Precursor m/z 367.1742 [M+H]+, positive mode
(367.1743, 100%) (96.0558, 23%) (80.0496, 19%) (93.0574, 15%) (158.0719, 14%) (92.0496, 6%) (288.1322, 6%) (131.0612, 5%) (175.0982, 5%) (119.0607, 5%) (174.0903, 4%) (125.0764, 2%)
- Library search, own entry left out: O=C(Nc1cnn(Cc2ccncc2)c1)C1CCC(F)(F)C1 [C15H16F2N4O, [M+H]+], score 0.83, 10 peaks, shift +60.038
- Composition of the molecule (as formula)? C18H21F3N4O
- Calc. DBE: 9
- Contained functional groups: amide; pyridine; pyrazole; trifluoromethyl
- Connectivity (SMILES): O=C(CC1CCC(C(F)(F)F)CC1)Nc1cnn(Cc2ccncc2)c1
- Which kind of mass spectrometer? Bruker timsTOF Pro 2
- CE: stepped 20/40/60 eV
- CCS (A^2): 188.2
